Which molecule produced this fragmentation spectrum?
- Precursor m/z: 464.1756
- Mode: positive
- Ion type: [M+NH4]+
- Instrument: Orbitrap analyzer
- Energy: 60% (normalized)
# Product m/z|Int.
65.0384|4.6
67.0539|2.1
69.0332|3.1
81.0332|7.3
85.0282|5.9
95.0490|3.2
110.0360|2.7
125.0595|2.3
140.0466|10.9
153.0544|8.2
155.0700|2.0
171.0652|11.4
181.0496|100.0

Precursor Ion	C19H30NO12+
Fragments	181.0496 C9H9O4+; 171.0652 C8H11O4+; 153.0544 C8H9O3+; 140.0466 C7H8O3+; 81.0332 C5H5O+
Formula	C19H26O12
Smiles	COc1cc(C(=O)OCC2OC(OC(C)(C)C(=O)O)C(O)C(O)C2O)cc(OC)c1O
